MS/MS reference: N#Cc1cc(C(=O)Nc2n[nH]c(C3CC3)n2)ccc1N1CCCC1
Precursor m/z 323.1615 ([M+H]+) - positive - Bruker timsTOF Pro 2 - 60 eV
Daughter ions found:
157.040 100
129.045 97
199.087 90
171.092 46
102.034 41
155.065 32
144.081 27
116.051 26
143.067 26
156.069 23
154.066 19
169.077 18
117.048 17
145.040 17
170.084 16
127.055 14
131.070 13
115.055 11
142.053 9
